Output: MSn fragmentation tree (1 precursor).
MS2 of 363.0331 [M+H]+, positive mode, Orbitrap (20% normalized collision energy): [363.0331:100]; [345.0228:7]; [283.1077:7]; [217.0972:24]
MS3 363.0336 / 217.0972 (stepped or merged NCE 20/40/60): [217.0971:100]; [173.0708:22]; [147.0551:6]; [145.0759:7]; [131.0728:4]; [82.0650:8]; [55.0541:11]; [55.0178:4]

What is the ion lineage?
C16H16BrN2O3+, minus C4H3BrO gives C12H13N2O2+
Candidate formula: C16H15BrN2O3. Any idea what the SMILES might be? N1(c2cccc(NC(=O)c3ccc(Br)o3)c2)CCCCC1=O.
